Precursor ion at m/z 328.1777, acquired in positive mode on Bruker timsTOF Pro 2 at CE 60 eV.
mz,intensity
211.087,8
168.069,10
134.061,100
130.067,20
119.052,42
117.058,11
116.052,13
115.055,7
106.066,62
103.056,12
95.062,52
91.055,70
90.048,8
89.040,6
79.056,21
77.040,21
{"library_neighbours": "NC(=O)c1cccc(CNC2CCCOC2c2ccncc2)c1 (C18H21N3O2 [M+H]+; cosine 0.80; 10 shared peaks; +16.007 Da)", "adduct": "[M+H]+", "formula": "C17H21N5O2", "fragments": "134.061 C8H8NO+; 119.052 C8H7O+; 106.066 C7H8N+; 95.062 C5H7N2+; 91.055 C7H7+", "rdbe": "10", "smiles": "CN1C(=O)CC(NCc2cccc(C(N)=O)c2)C1c1ccnn1C", "name": "3-({[(2R,3R)-1-methyl-2-(1-methyl-1H-pyrazol-5-yl)-5-oxopyrrolidin-3-yl]amino}methyl)benzamide"}
